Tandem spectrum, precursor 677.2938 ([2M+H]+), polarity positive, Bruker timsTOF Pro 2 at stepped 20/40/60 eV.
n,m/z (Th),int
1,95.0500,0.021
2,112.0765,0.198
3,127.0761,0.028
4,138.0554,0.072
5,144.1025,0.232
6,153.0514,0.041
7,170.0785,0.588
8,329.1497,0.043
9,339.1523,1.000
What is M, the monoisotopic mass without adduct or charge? 338.1442
Write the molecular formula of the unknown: C17H20F2N2O3
Which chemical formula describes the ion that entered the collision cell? C34H41F4N4O6+
Annotate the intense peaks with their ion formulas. 144.1025 C7H14NO2+, 138.0554 C7H8NO2+, 112.0765 C6H10NO+
Q: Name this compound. methyl (1S,3R)-3-({[(1R,2S)-2-(2,6-difluorophenyl)cyclopropyl]carbamoyl}amino)cyclopentane-1-carboxylate
Structure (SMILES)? Fc1cccc(F)c1C1CC1NC(=O)NC1CCC(C(=O)OC)C1
